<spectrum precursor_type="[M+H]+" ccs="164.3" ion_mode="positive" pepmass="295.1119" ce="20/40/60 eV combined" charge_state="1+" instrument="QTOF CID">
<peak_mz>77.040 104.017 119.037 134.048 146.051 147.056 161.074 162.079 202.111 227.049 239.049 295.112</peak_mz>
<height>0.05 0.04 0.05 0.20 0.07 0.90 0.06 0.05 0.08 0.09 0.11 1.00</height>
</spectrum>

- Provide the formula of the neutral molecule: C14H18N2O3S
- What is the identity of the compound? 4-(1,3-benzoxazol-2-yl)-7,7-dimethyl-1lambda6,4-thiazepane-1,1-dione
- Output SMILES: CC1(C)CCN(c2nc3ccccc3o2)CCS1(=O)=O
